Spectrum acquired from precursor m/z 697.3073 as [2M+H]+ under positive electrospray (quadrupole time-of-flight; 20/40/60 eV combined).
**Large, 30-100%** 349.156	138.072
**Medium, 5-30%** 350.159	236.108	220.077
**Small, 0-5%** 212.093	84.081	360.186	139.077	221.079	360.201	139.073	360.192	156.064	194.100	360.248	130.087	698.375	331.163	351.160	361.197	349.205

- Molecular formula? C18H21FN2O4
- Canonical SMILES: CN1C(=O)CC(C(=O)N2CCC(C(=O)O)CC2)C1c1ccc(F)cc1
